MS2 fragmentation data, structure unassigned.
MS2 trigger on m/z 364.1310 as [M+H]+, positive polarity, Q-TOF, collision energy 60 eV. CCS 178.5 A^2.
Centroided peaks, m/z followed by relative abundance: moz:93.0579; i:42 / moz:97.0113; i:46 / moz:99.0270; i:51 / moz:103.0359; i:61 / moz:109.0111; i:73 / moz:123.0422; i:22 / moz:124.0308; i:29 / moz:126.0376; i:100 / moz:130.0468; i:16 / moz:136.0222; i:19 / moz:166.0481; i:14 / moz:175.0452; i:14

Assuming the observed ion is [M+H]+, M is 364.1310 - 1.0073 = 363.1237 Da.
Formula: C15H20F3N3O2S, +2.5 ppm, RDBE 6 (one of 97 candidates at 10 ppm).
MS2 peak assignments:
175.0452 C10H9NS+, loss of C5H12F3N2O2
166.0481 C6H7F3NO+, loss of C9H14N2OS
130.0468 C6H6F2N+, loss of C9H15FN2O2S
126.0376 C6H8NS+, loss of C9H13F3N2O2
123.0422 C5H6F3+, loss of C10H15N3O2S
109.0111 C6H5S+, loss of C9H16F3N3O2
103.0359 C5H5F2+, loss of C10H16FN3O2S
The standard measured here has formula C15H20F3N3O2S and structure CN(C)C(CNC(=O)C1CCC(C(F)(F)F)NC1=O)c1ccsc1.
